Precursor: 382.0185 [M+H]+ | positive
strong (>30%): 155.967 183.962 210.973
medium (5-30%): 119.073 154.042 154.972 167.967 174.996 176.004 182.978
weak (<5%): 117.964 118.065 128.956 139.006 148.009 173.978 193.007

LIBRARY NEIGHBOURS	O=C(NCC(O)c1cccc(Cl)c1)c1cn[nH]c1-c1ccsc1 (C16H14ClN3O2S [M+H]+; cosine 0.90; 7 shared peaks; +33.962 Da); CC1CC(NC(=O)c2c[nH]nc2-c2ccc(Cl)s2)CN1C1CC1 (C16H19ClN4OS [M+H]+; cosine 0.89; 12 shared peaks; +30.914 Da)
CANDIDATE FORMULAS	C24H9Cl2N (0.0 ppm), C8H12F4N5O2PS2 (+1.6 ppm), C16H13Cl2N3O2S (+1.8 ppm), C17H10F3NO2S2 (+1.9 ppm); 87 CHNOPSFCl formulas within 5 ppm
FORMULA	C16H13Cl2N3O2S
SMILES	O=C(NCC(O)c1cccc(Cl)c1)c1cn[nH]c1-c1ccc(Cl)s1
INSTRUMENT	Orbitrap ID-X
COLLISION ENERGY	NCE 60
